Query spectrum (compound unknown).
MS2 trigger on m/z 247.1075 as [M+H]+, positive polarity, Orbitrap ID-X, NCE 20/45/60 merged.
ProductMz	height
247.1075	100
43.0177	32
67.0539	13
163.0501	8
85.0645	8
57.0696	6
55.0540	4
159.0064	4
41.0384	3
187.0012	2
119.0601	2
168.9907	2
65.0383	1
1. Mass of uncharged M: 246.1004
2. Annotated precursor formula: C13H15N2O3+
3. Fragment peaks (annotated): 163.0501 C8H7N2O2+; 67.0539 C5H7+; 43.0177 C2H3O+
4. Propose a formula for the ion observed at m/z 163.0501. C8H7N2O2+
5. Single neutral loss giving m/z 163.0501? C5H8O
6. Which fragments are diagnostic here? 57.0696 = butyl cation
7. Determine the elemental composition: C13H14N2O3
8. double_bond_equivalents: 8
9. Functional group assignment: carboxylic acid, benzene ring, imidazole
10. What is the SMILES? O=C(O)c1ccc2c(c1)ncn2CC1CCCO1
11. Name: 1-(Oxolan-2-ylmethyl)-1H-1,3-benzodiazole-5-carboxylic acid
